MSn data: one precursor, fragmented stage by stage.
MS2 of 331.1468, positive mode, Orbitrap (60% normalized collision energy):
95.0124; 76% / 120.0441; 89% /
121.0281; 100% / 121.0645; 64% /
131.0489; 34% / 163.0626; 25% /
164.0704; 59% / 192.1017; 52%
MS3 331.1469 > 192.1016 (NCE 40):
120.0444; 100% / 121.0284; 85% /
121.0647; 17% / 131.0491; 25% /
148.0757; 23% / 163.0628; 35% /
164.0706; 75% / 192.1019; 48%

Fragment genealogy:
C18H23N2O2S+ -(C7H9NS)-> C11H14NO2+
Precursor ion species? [M+H]+
Determine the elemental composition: C18H22N2O2S
Propose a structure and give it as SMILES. c1cc2c(s1)CCN(CCNC(=O)c1ccccc1OCC)C2
